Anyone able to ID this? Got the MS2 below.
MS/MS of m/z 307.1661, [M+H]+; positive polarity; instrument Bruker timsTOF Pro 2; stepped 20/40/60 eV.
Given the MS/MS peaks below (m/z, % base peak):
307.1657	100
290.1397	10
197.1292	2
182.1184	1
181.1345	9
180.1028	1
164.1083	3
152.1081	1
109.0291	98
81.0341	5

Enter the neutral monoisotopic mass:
306.1580
The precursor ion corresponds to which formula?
C16H23N2O4+
Annotate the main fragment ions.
290.1397 C16H20NO4+; 181.1345 C10H17N2O+; 109.0291 C6H5O2+; 81.0341 C5H5O+
Determine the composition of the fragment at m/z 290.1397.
C16H20NO4+
Detected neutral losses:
H3N (ammonia) to 290.1397
Formula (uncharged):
C16H22N2O4
Total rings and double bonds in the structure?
7
Predicted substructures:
amide; piperidine; furan
Tentative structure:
Cc1cc(C(=O)N2CCC(C3OCCC3C(N)=O)CC2)co1
Name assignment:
(2R,3S)-2-[1-(5-methylfuran-3-carbonyl)piperidin-4-yl]oxolane-3-carboxamide
